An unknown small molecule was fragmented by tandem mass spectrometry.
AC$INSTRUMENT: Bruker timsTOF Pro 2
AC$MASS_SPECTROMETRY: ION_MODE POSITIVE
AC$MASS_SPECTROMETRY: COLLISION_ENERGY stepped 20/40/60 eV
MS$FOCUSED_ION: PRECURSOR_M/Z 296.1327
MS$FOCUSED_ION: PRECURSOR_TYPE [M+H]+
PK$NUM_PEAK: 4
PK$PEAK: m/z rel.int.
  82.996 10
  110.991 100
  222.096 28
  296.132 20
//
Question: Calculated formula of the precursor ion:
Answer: C15H22NO3S+
Question: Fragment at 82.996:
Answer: C4H3S+
Question: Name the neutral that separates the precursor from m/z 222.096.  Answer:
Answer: C3H6O2
Question: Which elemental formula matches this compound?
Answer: C15H21NO3S
Question: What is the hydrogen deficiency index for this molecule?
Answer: 6
Question: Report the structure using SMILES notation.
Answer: CCOC(=O)C1(C(C)C)CCN(C(=O)c2ccsc2)C1
